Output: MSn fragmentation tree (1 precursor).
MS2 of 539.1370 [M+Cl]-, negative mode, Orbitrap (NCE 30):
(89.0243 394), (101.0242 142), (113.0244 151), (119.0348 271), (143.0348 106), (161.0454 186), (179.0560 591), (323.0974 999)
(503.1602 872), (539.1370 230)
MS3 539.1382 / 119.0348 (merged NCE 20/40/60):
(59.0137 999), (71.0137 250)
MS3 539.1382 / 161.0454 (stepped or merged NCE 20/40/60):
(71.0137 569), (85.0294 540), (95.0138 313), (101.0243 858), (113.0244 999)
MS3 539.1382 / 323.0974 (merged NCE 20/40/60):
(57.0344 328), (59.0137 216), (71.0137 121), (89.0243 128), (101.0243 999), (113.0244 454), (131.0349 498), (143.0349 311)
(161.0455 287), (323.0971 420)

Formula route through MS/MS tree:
C18H32ClO16-, minus C14H25ClO12 gives C4H7O4-
C18H32ClO16-, minus C12H23ClO11 gives C6H9O5-
C18H32ClO16-, minus C6H13ClO6 gives C12H19O10-
1. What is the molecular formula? C18H32O16
2. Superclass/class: Organooxygen compounds / Carbohydrates and carbohydrate conjugates
3. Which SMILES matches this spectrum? OCC1OC(OC2C(O)C(CO)OC2(CO)OC2OC(CO)C(O)C(O)C2O)C(O)C(O)C1O
4. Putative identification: Melezitose
